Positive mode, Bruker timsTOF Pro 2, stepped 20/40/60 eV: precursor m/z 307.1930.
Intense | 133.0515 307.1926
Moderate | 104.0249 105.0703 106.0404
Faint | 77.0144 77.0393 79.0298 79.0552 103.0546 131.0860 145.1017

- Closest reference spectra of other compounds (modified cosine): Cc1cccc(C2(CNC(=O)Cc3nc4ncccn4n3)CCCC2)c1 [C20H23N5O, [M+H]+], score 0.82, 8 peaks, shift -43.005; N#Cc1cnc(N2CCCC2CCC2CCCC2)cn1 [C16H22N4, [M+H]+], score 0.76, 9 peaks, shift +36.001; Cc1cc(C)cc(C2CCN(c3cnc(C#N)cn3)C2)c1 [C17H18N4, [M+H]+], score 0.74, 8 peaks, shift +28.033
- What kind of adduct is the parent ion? [M+H]+
- Formula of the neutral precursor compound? C19H22N4
- What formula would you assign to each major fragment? 133.0515 C6H5N4+, 131.0860 C10H11+, 106.0404 C5H4N3+, 105.0703 C8H9+, 104.0249 C5H2N3+
- Propose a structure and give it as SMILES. c1nc(C#N)cnc1N1CCC(CCc2ccc(C)cc2)CC1
